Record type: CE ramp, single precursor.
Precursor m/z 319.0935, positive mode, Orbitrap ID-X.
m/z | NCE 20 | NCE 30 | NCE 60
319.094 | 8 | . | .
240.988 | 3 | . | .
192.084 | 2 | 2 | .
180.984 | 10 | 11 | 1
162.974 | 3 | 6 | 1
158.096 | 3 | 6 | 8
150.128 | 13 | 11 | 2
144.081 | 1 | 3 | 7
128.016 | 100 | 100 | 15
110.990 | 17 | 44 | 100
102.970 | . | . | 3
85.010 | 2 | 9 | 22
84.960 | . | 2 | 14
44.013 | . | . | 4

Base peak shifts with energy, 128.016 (C5H6NOS+) first, then 110.990 (C5H3OS+) at the top of the ramp.
Adduct: [M+H]+
Fragments: 150.128 C10H16N+, 128.016 C5H6NOS+, 110.990 C5H3OS+, 85.010 C4H5S+
Formula: C16H18N2OS2
Smiles: CCC(C)c1ccccc1NC(=S)NC(=O)c1cccs1
Name: N-(2-sec-butylphenyl)-N'-(2-thienylcarbonyl)thiourea
